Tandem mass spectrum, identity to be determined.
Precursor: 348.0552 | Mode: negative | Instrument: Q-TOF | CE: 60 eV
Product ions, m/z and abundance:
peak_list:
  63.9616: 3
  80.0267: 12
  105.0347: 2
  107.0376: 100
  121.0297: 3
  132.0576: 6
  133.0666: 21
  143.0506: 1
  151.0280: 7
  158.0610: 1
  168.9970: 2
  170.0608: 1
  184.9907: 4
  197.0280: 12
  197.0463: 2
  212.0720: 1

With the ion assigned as [M-H]-, the free molecule has mass 348.0552 + 1.0073 = 349.0625.
Of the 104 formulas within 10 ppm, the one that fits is C16H15NO6S (+1.3 ppm, RDBE 10).
Fragment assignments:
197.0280 C9H9O3S-, loss of C7H5NO3
184.9907 C7H5O4S-, loss of C9H9NO2
151.0280 C7H5NO3-, loss of C9H9O3S
133.0666 C9H9O-, loss of C7H5NO5S
132.0576 C9H8O-, loss of C7H6NO5S
107.0376 C6H5NO-, loss of C10H9O5S
Observed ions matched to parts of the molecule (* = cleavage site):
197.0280 *S(=O)(=O)c1ccc2c(c1)CCCO2
151.0280 *Nc1ccc(C(=O)O)c(O)c1
133.0666 *c1ccc2c(c1)CCCO2
132.0576 *c1ccc2c(c1)CCCO2
The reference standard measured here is 4-(3,4-dihydro-2H-1-benzopyran-6-sulfonamido)-2-hydroxybenzoic acid, C16H15NO6S, O=C(O)c1ccc(NS(=O)(=O)c2ccc3c(c2)CCCO3)cc1O.
